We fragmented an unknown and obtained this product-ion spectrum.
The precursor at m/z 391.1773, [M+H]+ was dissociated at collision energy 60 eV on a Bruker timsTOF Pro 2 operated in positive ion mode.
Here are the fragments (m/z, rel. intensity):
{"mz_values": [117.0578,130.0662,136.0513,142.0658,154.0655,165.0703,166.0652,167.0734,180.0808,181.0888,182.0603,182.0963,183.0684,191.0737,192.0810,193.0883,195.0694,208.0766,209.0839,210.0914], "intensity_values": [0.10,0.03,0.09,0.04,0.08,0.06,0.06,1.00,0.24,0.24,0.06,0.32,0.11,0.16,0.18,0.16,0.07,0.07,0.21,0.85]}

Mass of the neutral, [M+H]+ basis: 391.1773 - 1.0073 = 390.1700 Da
My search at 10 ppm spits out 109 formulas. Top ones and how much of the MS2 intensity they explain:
C15H22N10OS +0.4 ppm, 100%
C19H23FN4O4 -0.8 ppm, 100%
C20H27N2O4P -2.1 ppm, 98%
C22H22N4O3 +2.1 ppm, 100%
C12H20F2N10O3 +3.2 ppm, 100%
Candidate C22H22N4O3 preferred (+2.1 ppm, RDBE 14); candidates such as C15H22N10OS achieve the same coverage only with more heteroatom kinds.
Fragment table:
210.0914 C14H12NO+, loss of C8H11N3O2
209.0839 C12H9N4+, loss of C10H14O3
192.0810 C14H10N+, loss of C8H13N3O3
191.0737 C14H9N+, loss of C8H14N3O3
182.0963 C13H12N+, loss of C9H11N3O3
181.0888 C13H11N+, loss of C9H12N3O3
180.0808 C13H10N+, loss of C9H13N3O3
167.0734 C12H9N+, loss of C10H14N3O3
117.0578 C8H7N+, loss of C14H16N3O3
Explained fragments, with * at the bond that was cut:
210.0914 *C(c1cccnc1)c1ccc2c(c1)CCO2
Result: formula C22H22N4O3, SMILES C(=O)(c1cc2n(n1)CCO2)N(CC)C(c1cccnc1)c1ccc2c(c1)CCO2
The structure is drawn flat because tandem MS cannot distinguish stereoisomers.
